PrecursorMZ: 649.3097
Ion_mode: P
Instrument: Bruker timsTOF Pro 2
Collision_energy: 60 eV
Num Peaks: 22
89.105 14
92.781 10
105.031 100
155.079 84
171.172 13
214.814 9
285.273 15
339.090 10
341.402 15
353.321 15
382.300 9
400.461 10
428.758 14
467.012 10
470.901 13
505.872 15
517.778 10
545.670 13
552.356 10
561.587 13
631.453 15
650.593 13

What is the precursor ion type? [2M+H]+. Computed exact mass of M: 324.1508. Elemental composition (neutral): C16H24N2O3S. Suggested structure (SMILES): c1cccc(C(=O)N2CCC(NS(=O)(=O)CCCC)CC2)c1. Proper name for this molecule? N-(1-benzoylpiperidin-4-yl)butane-1-sulfonamide.
